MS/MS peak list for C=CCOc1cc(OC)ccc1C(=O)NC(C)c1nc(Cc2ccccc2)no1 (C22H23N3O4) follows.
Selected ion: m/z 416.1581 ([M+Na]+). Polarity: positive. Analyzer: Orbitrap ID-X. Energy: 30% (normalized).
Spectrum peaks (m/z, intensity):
strong (>30%): 134.0324 [C4H5N3NaO+] 173.0208 [C8H6NaO3+] 224.0796 [C11H11N3NaO+] 225.0875 375.1188 [C19H18N3NaO4+]
medium (5-30%): 91.0541 [C7H7+] 252.0744 [C12H11N3NaO2+]
